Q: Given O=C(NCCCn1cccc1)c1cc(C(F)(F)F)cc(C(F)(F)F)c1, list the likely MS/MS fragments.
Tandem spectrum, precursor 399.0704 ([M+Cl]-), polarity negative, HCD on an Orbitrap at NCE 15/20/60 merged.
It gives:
mass/charge,INTENSITY,label
193.007,6,C8H2F5-
213.014,100,C8H3F6-
257.003,4,
363.092,76,
399.068,10,
